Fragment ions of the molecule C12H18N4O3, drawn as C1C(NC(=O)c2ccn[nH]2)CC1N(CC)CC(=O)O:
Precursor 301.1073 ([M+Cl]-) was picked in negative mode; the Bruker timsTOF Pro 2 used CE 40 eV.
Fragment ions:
# peak_mz | RA | Ion
102.057 | 999 | C4H8NO2-
110.035 | 418 | 
193.111 | 211 | 
136.051 | 169 | 
265.133 | 71 | C12H17N4O3-
67.032 | 49 | C3H3N2-
207.125 | 48 | C10H15N4O-
162.067 | 41 | C8H8N3O-
128.068 | 28 | 
193.103 | 28 | 
Collision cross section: 168.6
